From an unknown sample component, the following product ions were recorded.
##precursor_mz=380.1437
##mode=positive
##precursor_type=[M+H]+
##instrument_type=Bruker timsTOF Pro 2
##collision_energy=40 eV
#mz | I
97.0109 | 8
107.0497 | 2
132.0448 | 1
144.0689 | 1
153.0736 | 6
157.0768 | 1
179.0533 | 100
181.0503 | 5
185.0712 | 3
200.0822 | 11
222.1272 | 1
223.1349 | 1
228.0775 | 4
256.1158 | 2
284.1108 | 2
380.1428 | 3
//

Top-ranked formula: C21H21N3O2S
Structure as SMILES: Cc1cc(Oc2ncccn2)ccc1NC(=O)c1cc2c(s1)CCCCC2
